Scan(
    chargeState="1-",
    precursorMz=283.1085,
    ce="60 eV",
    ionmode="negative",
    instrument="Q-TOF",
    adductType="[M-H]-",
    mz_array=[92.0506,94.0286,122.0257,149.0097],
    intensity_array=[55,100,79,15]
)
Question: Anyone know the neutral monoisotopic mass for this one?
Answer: 284.1161
Question: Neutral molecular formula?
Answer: C16H16N2O3
Question: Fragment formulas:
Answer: 122.0257 C6H4NO2-; 94.0286 C5H4NO-; 92.0506 C6H6N-
Question: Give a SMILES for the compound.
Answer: O=C(CNc1ccccc1)Nc1cccc2c1OCCO2
